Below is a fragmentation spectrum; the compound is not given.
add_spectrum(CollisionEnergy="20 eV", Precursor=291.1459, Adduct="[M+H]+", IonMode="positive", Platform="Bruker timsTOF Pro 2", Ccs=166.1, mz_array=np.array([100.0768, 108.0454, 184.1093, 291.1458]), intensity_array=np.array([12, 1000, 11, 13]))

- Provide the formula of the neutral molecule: C14H18N4O3
- In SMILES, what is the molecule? COC1CC(c2nnc(C)o2)N(C(=O)c2cc[nH]c2C)C1
- Which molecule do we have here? 2-[(2R,4S)-4-methoxy-1-(2-methyl-1H-pyrrole-3-carbonyl)pyrrolidin-2-yl]-5-methyl-1,3,4-oxadiazole
